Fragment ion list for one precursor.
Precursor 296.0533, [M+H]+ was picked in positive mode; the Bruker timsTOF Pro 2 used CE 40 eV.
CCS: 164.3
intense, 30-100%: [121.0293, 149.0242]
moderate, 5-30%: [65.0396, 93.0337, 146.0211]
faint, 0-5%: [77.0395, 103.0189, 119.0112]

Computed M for [M+H]+: 296.0533 - 1.0073 = 295.0460
Accurate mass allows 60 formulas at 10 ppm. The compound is C14H8F3NO3 (+1.3 ppm, 10 rings plus double bonds).
Annotated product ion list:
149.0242 C8H5O3+, loss of C6H4F3N
146.0211 C6H3F3N+, loss of C8H6O3
93.0337 C6H5O+, loss of C8H4F3NO2
Fragmentation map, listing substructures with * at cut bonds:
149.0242 *C(=O)c1cccc(C(=O)O)c1
146.0211 *Nc1cc(F)c(F)cc1F
Structure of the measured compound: 3-[(2,4,5-trifluorophenyl)carbamoyl]benzoic acid, C14H8F3NO3, O=C(O)c1cccc(C(=O)Nc2cc(F)c(F)cc2F)c1.
